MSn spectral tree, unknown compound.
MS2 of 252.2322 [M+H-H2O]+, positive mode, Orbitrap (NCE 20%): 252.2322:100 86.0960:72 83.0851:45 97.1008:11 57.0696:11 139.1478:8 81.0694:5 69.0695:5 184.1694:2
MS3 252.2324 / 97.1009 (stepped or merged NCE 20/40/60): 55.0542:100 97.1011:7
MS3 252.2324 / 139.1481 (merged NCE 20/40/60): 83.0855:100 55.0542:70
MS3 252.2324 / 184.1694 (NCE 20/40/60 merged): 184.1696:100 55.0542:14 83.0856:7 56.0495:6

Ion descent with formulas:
C16H30NO+, minus C9H17NO gives C7H13+
C16H30NO+, minus C6H11NO gives C10H19+
C16H30NO+, minus C5H8 gives C11H22NO+
Neutral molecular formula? C16H31NO2
Compound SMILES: CCCCC1CCC(C(=O)NCC(C)(O)CC)CC1
